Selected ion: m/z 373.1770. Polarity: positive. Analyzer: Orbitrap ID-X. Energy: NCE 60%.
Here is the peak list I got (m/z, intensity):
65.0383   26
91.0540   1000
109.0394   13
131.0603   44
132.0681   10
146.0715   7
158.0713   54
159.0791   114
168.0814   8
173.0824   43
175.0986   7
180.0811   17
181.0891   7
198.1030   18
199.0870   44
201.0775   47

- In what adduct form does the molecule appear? [M+H]+
- Molecular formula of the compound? C21H20N6O
- Molecular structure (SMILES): n1(-c2ccc(CNC(=O)c3cnn(Cc4ccccc4)c3C)cn2)ccnc1
